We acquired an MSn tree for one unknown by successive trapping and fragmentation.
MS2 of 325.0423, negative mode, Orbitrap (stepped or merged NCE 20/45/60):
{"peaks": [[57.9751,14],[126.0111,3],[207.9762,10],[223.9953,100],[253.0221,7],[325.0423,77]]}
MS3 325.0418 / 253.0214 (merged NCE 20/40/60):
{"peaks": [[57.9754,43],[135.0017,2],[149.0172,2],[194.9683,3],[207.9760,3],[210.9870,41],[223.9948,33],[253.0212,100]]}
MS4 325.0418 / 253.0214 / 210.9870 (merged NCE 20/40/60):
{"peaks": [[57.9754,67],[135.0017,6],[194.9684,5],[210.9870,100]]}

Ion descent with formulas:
C12H13N4O3S2-, minus C3H4O2 gives C9H9N4OS2-, minus C2H4N gives C7H5N3OS2-
1. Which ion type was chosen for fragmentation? [M-H]-
2. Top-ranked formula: C12H14N4O3S2
3. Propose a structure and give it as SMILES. CCOC(=O)N1CCc2c(sc3[nH]c(=S)n(N)c(=O)c23)C1
